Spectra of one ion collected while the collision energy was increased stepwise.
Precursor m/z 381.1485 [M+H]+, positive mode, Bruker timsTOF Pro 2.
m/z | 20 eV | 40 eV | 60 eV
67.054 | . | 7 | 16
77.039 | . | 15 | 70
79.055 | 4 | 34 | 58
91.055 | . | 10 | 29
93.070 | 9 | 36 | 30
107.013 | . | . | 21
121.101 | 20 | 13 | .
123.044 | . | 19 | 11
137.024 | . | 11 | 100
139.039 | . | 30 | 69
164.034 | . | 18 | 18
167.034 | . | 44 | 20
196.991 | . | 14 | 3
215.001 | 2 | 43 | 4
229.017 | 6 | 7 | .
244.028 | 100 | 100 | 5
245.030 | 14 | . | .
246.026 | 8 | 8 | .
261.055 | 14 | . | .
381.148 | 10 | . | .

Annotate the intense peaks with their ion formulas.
244.028 C9H10NO5S+; 215.001 C8H7O5S+; 196.991 C8H5O4S+; 121.101 C9H13+; 93.070 C7H9+; 91.055 C7H7+; 79.055 C6H7+; 77.039 C6H5+
Best-fit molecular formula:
C18H24N2O5S
Structure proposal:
COc1ccc(S(N)(=O)=O)c(OC)c1C(=O)N1CC2(CCC2)C1C1CC1
